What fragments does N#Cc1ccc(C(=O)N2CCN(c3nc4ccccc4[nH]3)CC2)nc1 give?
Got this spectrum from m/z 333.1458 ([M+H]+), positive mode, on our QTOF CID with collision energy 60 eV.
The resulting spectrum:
103.030,100% [C6H3N2+]; 119.061,19% [C7H7N2+]; 146.072,15% [C8H8N3+]; 124.051,14%; 76.018,11% [C5H2N+]; 130.041,10% [C7H4N3+]; 160.088,10% [C9H10N3+]; 118.053,9% [C7H6N2+]
Ion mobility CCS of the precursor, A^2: 181.9
